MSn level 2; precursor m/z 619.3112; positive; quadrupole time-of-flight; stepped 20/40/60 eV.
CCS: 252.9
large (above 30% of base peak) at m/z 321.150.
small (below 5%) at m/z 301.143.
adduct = [2M+Na]+
formula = C14H20F2N4O
